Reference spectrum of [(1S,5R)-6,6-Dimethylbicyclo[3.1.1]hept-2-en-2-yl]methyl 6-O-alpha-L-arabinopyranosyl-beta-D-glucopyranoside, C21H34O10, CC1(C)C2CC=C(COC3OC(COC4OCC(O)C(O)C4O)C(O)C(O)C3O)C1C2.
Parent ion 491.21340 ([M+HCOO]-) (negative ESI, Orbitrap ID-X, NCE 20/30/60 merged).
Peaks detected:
> 44.99784: 274 (CHO2-)
> 59.01347: 430 (C2H3O2-)
> 71.01352: 531 (C3H3O2-)
> 89.02408: 396 (C3H5O3-)
> 101.02412: 278 (C4H5O3-)
> 149.04546: 357 (C5H9O5-)
> 313.16425: 476 (C16H25O6-)
> 445.20600: 999 (C21H33O10-)
